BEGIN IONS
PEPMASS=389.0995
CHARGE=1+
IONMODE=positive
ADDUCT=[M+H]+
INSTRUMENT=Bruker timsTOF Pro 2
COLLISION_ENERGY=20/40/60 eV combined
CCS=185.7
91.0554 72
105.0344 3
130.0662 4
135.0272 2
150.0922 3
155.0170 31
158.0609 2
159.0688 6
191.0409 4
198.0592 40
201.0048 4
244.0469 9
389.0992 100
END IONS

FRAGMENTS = 244.0469 C10H14NO2S2+; 201.0048 C8H9O2S2+; 198.0592 C9H12NO2S+; 191.0409 C10H9NOS+; 159.0688 C10H9NO+; 155.0170 C7H7O2S+; 130.0662 C9H8N+; 91.0554 C7H7+
FORMULA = C19H20N2O3S2
SMILES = CN(C)S(=O)(=O)c1cccc(CSCc2cc(-c3ccccc3)on2)c1
